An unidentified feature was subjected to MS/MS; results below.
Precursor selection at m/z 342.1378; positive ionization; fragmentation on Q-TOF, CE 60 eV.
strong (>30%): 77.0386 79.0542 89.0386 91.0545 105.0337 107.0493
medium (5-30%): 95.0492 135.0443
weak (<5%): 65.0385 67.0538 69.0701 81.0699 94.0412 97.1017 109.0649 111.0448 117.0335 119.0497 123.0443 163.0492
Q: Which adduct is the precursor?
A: [M+H]+
Q: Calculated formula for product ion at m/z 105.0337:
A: C7H5O+
Q: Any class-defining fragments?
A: 107.0493 = hydroxybenzyl; 91.0545 = benzyl/tropylium; 77.0386 = phenyl
Q: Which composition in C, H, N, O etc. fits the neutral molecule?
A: C16H23NO5S
Q: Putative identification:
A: 2-(4-methoxy-3-{[(2-methylcyclopentyl)methyl]sulfamoyl}phenyl)acetic acid
Q: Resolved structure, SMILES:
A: COc1ccc(CC(=O)O)cc1S(=O)(=O)NCC1CCCC1C
